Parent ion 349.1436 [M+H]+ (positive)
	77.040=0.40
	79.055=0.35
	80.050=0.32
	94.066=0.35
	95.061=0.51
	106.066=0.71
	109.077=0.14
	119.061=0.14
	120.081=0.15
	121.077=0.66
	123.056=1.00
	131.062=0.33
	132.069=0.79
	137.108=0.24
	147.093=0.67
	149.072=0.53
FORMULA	C17H21ClN4O2
FRAGMENTS	149.072 C8H9N2O+; 137.108 C8H13N2+; 132.069 C8H8N2+; 121.077 C7H9N2+; 120.081 C8H10N+; 106.066 C7H8N+; 95.061 C5H7N2+; 80.050 C5H6N+
SMILES	CC(NC(=O)c1cn(C)nc1C1CCOCC1)c1ccc(Cl)cn1
INSTRUMENT	Bruker timsTOF Pro 2
COLLISION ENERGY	60 eV
CCS	184.2
